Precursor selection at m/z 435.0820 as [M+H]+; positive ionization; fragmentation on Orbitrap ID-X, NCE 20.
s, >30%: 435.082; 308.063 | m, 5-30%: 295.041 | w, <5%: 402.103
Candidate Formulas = C18H19ClN6OS2 (-0.7 ppm), C14H22Cl2F2N4O3S (-2.4 ppm), C16H15F4N4O4P (-4.6 ppm); 171 CHNOPSFCl formulas within 5 ppm
Formula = C18H19ClN6OS2
Precursor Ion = C18H20ClN6OS2+
Fragments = 308.063 C12H14N5OS2+, 295.041 C12H12ClN4OS+
Groups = amide, thioether, benzene ring, pyrimidine, aryl chloride
Smiles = Cc1cc(C)nc(SCc2nnc(SCC(=O)Nc3cccc(Cl)c3)n2C)n1
